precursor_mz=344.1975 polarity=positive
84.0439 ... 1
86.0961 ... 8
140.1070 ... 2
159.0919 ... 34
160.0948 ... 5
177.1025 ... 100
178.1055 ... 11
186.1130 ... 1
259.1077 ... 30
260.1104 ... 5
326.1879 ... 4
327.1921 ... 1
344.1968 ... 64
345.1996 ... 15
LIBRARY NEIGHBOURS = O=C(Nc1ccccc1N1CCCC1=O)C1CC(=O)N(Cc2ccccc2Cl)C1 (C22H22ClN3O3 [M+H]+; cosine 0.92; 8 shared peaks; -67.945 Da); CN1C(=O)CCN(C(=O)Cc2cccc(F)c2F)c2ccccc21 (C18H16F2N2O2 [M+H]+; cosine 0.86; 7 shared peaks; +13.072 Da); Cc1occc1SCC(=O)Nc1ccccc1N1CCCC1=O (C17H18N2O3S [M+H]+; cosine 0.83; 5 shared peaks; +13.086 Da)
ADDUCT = [M+H]+
FORMULA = C19H25N3O3
FRAGMENTS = 326.1879 C19H24N3O2+, 259.1077 C14H15N2O3+, 177.1025 C10H13N2O+, 159.0919 C10H11N2+, 86.0961 C5H12N+
GROUPS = amide; lactam; benzene ring
SMILES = CC(C)CN1CC(C(=O)Nc2ccccc2N2CCCC2=O)CC1=O
INSTRUMENT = Bruker timsTOF Pro 2
COLLISION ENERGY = 20 eV
CCS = 175.8
